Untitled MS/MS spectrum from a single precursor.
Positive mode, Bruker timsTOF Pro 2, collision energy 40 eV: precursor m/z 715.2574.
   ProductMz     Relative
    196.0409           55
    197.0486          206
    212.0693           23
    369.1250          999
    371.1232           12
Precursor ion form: [2M+Na]+. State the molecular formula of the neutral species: C18H22N2O3S. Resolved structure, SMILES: Cc1ccc(-c2nc(CS(=O)CC(=O)NC3CCCC3)co2)cc1.
